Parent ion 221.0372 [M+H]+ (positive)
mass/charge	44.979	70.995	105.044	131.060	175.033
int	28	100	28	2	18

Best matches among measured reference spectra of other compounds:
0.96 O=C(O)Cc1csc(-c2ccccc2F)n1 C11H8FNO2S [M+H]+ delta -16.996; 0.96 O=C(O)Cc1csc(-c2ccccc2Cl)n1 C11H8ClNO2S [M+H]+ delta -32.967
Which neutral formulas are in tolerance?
C8H10FO4P (-0.7 ppm), C9H10ClFO3 (-1.5 ppm), C10H8N2O2S (-3.3 ppm); 11 CHNOPSFCl formulas within 5 ppm
Formula:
C10H8N2O2S
Which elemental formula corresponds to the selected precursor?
C10H9N2O2S+
Calculate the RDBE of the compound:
8
Which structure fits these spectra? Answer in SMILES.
O=C(O)Cc1csc(-c2ccccn2)n1
Which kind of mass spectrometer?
Orbitrap ID-X
Collision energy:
60% (normalized)
